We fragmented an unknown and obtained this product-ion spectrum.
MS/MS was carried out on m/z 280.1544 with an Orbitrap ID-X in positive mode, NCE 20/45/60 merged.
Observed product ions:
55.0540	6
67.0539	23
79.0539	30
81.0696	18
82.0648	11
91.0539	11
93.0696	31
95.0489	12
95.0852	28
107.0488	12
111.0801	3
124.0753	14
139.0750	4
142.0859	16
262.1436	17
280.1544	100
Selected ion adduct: [M+H]+
What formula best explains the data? C15H21NO4
SMILES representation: O=C(NC1CC=CCC1C(=O)O)C1CCC2CC1CO2
